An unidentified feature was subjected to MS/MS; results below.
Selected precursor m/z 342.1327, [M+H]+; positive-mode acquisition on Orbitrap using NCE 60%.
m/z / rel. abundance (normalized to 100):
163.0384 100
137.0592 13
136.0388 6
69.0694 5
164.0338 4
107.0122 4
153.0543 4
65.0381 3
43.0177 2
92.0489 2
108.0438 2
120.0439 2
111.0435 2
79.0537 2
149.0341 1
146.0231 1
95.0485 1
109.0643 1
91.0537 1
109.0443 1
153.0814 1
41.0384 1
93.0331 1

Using [M+H]+, the arithmetic 342.1327 - 1.0073 gives 341.1254 Da for M.
With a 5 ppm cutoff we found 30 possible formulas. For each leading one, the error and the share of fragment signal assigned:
C14H20ClN5O3 -0.1 ppm, 99%
C12H16FN7O4 +1.9 ppm, 100%
C19H19NO5 -2.6 ppm, 98%
Result: C19H19NO5 (-2.6 ppm, RDBE 11). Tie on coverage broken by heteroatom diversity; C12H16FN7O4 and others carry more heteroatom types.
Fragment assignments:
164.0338 C8H6NO3+, loss of C11H14O2
163.0384 C9H7O3+, loss of C10H13NO2
137.0592 C8H9O2+, loss of C11H11NO3
136.0388 C7H6NO2+, loss of C12H14O3
107.0122 C6H3O2+, loss of C13H17NO3
65.0381 C5H5+, loss of C14H15NO5
Fragment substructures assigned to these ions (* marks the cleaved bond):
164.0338 *OC(=O)c1ccc(NC(*)=O)cc1
163.0384 *C(=O)c1ccc2c(c1)OCCO2
137.0592 *c1ccc2c(c1)OCCO2
136.0388 *Nc1ccc(C(=O)O*)cc1
The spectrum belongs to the C19H19NO5 compound CC(C)OC(=O)c1ccc(NC(=O)c2ccc3c(c2)OCCO3)cc1.
